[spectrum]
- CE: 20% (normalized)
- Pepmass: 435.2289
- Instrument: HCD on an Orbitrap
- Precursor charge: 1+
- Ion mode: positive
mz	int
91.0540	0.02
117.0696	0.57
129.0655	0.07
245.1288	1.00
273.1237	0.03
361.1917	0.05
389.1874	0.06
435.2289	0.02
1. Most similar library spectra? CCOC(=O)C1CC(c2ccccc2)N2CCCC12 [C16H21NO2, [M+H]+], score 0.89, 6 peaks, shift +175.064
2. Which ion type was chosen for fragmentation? [M+H-H2O]+
3. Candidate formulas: C27H28N6O (-0.6 ppm), C26H32N2O5 (+2.4 ppm), C16H30F6N6O2 (-2.8 ppm), C25H33N4O2P (-4.3 ppm), C26H33ClN4O (-4.6 ppm); 67 CHNOPSFCl formulas within 5 ppm
4. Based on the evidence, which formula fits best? C26H32N2O5
5. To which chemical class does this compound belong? Organic acids and derivatives > Peptidomimetics > Peptoid-peptide hybrids
6. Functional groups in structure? carboxylic acid; ester; amide; secondary amine; benzene ring
7. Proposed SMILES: OC(=O)CN(C(=O)C(C)NC(CCc1ccccc1)C(=O)OCC)C1Cc2ccccc2C1
8. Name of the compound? Delapril
